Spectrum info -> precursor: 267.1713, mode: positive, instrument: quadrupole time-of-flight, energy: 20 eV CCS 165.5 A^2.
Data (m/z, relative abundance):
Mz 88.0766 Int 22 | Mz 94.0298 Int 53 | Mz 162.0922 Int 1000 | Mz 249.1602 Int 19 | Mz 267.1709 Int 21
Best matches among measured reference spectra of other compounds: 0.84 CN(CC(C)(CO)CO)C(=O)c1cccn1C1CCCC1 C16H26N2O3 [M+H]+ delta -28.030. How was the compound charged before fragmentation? [M+H]+. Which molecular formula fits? C14H22N2O3. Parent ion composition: C14H23N2O3+. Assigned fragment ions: 162.0922 C10H12NO+, 94.0298 C5H4NO+. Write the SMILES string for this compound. CC(CO)(CO)NC(=O)c1cccn1C1CCCC1.
